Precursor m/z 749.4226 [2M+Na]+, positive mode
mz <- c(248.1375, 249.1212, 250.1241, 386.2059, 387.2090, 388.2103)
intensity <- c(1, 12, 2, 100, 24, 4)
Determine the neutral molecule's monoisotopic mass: 363.2158. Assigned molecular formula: C19H29N3O4. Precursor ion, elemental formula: C38H58N6NaO8+. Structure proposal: O=C(NC1C2CCC(C2)C1C(=O)O)C1CCN(C(=O)N2CCCC2)CC1. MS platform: Bruker timsTOF Pro 2. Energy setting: 60 eV. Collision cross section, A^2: 276.8.
